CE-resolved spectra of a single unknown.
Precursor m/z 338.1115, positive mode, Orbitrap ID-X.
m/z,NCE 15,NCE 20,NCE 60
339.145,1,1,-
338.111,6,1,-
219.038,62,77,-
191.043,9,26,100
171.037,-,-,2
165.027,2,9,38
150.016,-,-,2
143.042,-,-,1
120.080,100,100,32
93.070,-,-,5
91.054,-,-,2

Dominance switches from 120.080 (C8H10N+) to 191.043 (C7H6F3N2O+) across the collision energy range.
Q: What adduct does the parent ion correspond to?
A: [M+H]+
Q: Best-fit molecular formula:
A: C16H14F3N3O2
Q: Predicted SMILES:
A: c1(=O)ccc(C(F)(F)F)nn1C(C)C(=O)N1Cc2ccccc2C1
